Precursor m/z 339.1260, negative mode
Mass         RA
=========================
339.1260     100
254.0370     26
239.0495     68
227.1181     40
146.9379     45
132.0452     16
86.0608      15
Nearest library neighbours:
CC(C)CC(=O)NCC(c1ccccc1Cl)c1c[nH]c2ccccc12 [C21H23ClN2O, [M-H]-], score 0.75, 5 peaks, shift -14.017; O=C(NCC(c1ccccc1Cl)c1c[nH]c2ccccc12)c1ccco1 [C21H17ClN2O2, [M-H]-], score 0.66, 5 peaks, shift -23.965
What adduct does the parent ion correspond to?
[M-H]-
Elemental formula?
C20H21ClN2O
What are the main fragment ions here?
227.1181 C14H15N2O-; 86.0608 C4H8NO-
The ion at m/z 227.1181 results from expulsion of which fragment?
C6H5Cl
Which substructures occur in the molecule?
amide, benzene ring, indole, aryl chloride
Write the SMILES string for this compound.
CC(C)C(=O)NCC(c1ccccc1Cl)c1c[nH]c2ccccc12
Identity:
N-[2-(2-chlorophenyl)-2-(1H-indol-3-yl)ethyl]-2-methylpropanamide
Instrument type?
Orbitrap ID-X
Energy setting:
30% (normalized)
